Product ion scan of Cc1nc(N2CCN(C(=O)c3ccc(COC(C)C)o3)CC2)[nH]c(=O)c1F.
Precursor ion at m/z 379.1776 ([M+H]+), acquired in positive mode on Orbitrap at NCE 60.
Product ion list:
large (>30%): 81.033 [C5H5O+], 209.084 [C9H10FN4O+], 69.033 [C4H5O+], 97.028 [C5H5O2+], 182.073 [C8H9FN3O+], 109.029 [C6H5O2+], 53.039 [C4H5+], 167.071 [C9H11O3+]. medium (5-30%): 83.060 [C4H7N2+], 168.057 [C7H7FN3O+], 125.023 [C6H5O3+], 210.091.
